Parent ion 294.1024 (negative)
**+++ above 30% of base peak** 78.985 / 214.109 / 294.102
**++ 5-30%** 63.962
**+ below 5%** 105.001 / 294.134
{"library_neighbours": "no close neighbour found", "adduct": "[M-H]-", "formula": "C12H17N5O2S", "smiles": "c1(CCC)cc(N2CC(S(C)(=O)=O)C2)n2ncnc2n1", "instrument": "Orbitrap ID-X", "collision_energy": "NCE 20"}
